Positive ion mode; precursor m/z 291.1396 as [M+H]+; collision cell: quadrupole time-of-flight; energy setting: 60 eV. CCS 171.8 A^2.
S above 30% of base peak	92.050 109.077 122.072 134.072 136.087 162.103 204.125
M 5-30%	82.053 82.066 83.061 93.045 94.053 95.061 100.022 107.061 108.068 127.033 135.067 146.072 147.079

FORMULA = C13H18N6S
SMILES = c1(N2CCN(c3cc(C)ncn3)CC2)nc(CC)ns1
NAME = 4-[4-(3-ethyl-1,2,4-thiadiazol-5-yl)piperazin-1-yl]-6-methylpyrimidine
